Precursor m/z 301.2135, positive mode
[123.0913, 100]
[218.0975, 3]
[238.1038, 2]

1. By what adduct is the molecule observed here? [M+H]+
2. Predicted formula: C16H24N6
3. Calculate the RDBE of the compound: 8
4. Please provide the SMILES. Cc1nccc(N2CCN(Cc3c(C)nn(C)c3C)CC2)n1
5. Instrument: Orbitrap ID-X
6. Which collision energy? NCE 30
